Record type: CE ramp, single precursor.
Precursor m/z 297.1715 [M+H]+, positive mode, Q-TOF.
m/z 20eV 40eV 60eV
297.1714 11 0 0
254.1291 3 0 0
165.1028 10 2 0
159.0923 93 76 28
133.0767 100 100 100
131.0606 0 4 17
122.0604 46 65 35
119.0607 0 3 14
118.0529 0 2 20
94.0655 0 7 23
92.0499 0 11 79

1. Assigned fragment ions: 165.1028 C9H13N2O+, 159.0923 C10H11N2+, 133.0767 C8H9N2+, 131.0606 C8H7N2+, 122.0604 C7H8NO+, 119.0607 C7H7N2+, 118.0529 C7H6N2+, 94.0655 C6H8N+
2. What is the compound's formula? C17H20N4O
3. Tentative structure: COc1ccc(CNC(C)c2nc3ccccc3n2C)cn1
